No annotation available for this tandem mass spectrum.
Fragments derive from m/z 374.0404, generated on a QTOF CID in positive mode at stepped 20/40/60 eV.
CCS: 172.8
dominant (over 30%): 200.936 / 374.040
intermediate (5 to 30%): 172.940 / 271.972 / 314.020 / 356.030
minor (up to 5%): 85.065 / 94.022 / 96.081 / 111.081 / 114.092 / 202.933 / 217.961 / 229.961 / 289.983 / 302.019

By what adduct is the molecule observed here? [M+H]+. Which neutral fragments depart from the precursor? H2O (water) to 356.030; C2H4O2 (acetic acid) to 314.020. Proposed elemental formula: C15H17BrFNO4. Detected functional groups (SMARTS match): carboxylic acid; amide; benzene ring; aryl fluoride; aryl bromide. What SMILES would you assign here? O=C(O)CCN(CC1CCCO1)C(=O)c1cc(Br)ccc1F. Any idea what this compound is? 3-[1-(5-bromo-2-fluorophenyl)-N-[(oxolan-2-yl)methyl]formamido]propanoic acid.
